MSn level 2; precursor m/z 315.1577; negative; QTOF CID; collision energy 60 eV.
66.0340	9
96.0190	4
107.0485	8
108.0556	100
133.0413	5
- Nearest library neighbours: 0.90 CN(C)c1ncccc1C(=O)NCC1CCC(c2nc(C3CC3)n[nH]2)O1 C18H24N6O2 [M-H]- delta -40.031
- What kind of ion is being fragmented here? [M-H]-
- Which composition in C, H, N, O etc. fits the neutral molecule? C15H20N6O2
- Resolved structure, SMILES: CN(C)c1ncccc1C(=O)NCC1CCC(c2ncn[nH]2)O1
- What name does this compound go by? 2-(dimethylamino)-N-{[(2R,5S)-5-(1H-1,2,4-triazol-5-yl)oxolan-2-yl]methyl}pyridine-3-carboxamide
